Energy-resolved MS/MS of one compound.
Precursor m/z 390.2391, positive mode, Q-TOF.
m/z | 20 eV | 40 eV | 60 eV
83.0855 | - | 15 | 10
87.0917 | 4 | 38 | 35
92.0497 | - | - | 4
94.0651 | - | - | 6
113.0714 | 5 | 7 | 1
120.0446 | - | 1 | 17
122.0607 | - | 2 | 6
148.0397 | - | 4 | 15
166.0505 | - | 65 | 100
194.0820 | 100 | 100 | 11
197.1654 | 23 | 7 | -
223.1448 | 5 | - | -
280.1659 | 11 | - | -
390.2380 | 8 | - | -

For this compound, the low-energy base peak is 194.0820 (C10H12NO3+) and the high-energy base peak is 166.0505 (C8H8NO3+).
By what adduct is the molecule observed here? [M+H]+. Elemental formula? C21H31N3O4. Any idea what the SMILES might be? CCOC(=O)c1c(C)[nH]c(C(=O)N2CCN(C(=O)CC3CCCC3)CC2)c1C.
